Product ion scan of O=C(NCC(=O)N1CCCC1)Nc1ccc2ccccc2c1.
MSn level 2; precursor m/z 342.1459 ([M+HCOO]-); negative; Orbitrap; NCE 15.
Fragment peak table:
above 30% of base peak: m/z 44.998 296.139
5-30%: m/z 142.066 153.067
